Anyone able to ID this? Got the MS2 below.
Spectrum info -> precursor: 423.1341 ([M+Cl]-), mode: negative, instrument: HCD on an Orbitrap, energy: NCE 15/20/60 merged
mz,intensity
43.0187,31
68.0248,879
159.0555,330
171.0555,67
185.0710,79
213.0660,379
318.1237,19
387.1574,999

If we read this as [M+Cl]-, the neutral should be 423.1341 - 34.9694 = 388.1647 Da.
My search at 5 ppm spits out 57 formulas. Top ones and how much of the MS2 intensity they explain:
C21H20N6O2 -0.2 ppm, 100%
C13H24N8O4S +1.5 ppm, 100%
C16H20F4N6O +3.2 ppm, 100%
Fragment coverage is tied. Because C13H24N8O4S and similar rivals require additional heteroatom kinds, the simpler C21H20N6O2 is chosen (-0.2 ppm; RDBE 15).
Candidate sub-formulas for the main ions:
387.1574 C21H19N6O2-, loss of hydrogen chloride (ClH)
68.0248 C2H2N3-, loss of C19H18ClN3O2
43.0187 C2H3O-, loss of C19H17ClN6O
Proposed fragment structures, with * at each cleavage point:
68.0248 *n1cncn1
Structure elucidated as c1ncn(Cc2ccc(NC(=O)CCCc3nc(=O)c4ccccc4[nH]3)cc2)n1; its formula is C21H20N6O2.
